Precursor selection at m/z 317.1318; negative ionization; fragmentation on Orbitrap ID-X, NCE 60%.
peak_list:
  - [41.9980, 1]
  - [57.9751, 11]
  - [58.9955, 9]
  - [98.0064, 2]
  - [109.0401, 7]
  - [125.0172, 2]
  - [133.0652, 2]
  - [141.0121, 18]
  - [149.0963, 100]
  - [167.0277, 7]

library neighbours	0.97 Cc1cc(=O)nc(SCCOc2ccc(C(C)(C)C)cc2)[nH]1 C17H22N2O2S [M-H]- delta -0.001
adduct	[M-H]-
candidate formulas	C16H24ClFO3 (-2.3 ppm), C17H19FN2O3 (+3.5 ppm), C17H22N2O2S (-3.5 ppm); 22 CHNOPSFCl formulas within 5 ppm
formula	C17H22N2O2S
precursor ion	C17H21N2O2S-
fragments	167.0277 C7H7N2OS-, 149.0963 C10H13O-, 141.0121 C5H5N2OS-, 109.0401 C5H5N2O-, 58.9955 C2H3S-
rdbe	8
smiles	Cc1ccc(C(C)C)c(OCCSc2nc(=O)cc(C)[nH]2)c1
